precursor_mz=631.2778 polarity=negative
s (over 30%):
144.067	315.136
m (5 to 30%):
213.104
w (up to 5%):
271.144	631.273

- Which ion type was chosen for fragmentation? [2M-H]-
- Candidate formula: C17H20N2O4
- Proposed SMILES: O=C(O)CC1COCCN1C(=O)CCc1ccc2[nH]ccc2c1
- MS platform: Bruker timsTOF Pro 2
- CE: 20/40/60 eV combined
- Collision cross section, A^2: 243.5
